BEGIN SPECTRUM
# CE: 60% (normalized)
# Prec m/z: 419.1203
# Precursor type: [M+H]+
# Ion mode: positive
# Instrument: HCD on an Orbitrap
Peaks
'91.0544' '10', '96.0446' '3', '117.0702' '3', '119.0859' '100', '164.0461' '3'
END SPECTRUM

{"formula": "C19H22N4O3S2", "smiles": "Cc1ccc(C)c(Cn2nc3ccc(S(=O)(=O)N4CCSCC4)cn3c2=O)c1"}
